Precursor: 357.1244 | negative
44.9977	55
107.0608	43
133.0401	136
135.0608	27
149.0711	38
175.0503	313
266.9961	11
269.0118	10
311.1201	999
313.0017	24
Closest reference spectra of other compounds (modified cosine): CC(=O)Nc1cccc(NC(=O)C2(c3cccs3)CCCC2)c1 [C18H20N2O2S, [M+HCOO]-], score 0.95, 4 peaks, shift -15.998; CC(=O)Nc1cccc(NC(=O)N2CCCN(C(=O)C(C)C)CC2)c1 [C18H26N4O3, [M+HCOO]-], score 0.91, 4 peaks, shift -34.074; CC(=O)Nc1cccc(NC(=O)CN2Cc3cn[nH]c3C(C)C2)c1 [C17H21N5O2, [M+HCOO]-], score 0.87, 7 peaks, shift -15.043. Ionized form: [M+HCOO]-. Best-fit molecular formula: C18H17FN2O2. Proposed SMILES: CC(=O)Nc1cccc(NC(=O)C2(c3ccc(F)cc3)CC2)c1. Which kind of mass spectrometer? Orbitrap ID-X. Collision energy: stepped or merged NCE 15/20/60.
